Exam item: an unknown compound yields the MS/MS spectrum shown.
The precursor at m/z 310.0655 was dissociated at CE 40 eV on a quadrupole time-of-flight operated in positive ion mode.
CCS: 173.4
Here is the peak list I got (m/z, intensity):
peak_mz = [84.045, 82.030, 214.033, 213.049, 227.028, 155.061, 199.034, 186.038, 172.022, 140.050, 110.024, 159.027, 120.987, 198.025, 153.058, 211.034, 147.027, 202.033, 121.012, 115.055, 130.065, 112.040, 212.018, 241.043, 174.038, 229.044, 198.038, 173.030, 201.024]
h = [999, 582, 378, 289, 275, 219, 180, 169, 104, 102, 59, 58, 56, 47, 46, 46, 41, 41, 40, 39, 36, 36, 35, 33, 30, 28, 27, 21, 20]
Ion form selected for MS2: [M+H]+. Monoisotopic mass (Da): 309.0572. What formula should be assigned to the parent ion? C16H12N3O2S+. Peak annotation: 227.028 C12H7N2OS+, 199.034 C11H7N2S+, 186.038 C11H8NS+, 84.045 C4H6NO+, 82.030 C4H4NO+. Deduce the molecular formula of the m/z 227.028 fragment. C12H7N2OS+. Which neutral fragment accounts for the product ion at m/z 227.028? C4H5NO. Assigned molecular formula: C16H11N3O2S. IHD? 13. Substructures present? amide; nitrile; benzene ring; thiophene. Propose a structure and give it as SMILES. Cc1cc(C(=O)Nc2sc(-c3ccccc3)cc2C#N)on1.
